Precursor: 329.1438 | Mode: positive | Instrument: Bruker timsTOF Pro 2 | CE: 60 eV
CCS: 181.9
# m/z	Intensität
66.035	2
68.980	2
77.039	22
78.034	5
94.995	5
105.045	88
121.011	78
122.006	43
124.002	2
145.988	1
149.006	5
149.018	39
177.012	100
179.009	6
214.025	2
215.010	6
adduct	[M+H]+
neutral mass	328.1358
formula	C17H20N4OS
groups	amide; tertiary amine; piperazine; thiophene; pyrazole; alkyne
smiles	C#CC(C)(C)N1CCN(C(=O)c2ccc(-c3cc[nH]n3)s2)CC1
